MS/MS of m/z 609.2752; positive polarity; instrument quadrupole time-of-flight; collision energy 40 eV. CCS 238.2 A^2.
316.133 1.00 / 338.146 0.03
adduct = [2M+Na]+
formula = C16H20FNO3
